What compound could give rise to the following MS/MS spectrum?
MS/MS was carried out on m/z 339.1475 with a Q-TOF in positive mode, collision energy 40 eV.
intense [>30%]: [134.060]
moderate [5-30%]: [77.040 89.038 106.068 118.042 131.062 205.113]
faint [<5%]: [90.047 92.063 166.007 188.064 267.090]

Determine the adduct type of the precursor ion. [M+NH4]+. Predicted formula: C15H19N3O3S. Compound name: 3-{[(3-tert-butyl-1,2,4-oxadiazol-5-yl)methanesulfinyl]methyl}benzamide. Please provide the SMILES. CC(C)(C)c1noc(CS(=O)Cc2cccc(C(N)=O)c2)n1.
